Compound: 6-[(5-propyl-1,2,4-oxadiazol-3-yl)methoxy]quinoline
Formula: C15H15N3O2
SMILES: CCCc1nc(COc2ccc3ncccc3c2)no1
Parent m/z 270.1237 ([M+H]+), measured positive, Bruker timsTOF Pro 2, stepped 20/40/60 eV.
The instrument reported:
89.039 -- 5
90.047 -- 8
117.058 -- 100 C8H7N+
130.066 -- 2 C9H8N+
145.053 -- 19 C9H7NO+
146.060 -- 19 C9H8NO+
158.060 -- 4 C10H8NO+
270.124 -- 91 C15H16N3O2+
